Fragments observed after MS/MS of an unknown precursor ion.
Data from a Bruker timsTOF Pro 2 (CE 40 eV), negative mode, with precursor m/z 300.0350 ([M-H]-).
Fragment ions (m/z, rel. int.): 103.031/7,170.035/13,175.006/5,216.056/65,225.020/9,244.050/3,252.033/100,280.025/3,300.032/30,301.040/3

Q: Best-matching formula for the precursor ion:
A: C15H8ClFN3O-
Q: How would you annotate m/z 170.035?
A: C9H4N3O-
Q: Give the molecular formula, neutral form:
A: C15H9ClFN3O
Q: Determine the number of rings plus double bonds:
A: 12
Q: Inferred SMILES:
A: c1ccc(F)c(C=Cc2nc3cnccc3c(=O)[nH]2)c1Cl
